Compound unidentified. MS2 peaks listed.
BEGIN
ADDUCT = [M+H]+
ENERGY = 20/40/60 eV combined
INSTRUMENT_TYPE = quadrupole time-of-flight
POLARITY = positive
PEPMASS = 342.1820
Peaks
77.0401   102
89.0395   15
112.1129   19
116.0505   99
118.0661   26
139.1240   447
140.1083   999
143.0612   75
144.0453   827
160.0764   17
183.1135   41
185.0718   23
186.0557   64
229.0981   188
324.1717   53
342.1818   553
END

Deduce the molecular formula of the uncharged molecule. C19H23N3O3
Which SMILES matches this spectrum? Cc1onc(-c2ccccc2)c1C(=O)NCCN1CCCCCC1=O
Which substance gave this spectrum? 5-methyl-N-[2-(2-oxoazepan-1-yl)ethyl]-3-phenyl-1,2-oxazole-4-carboxamide
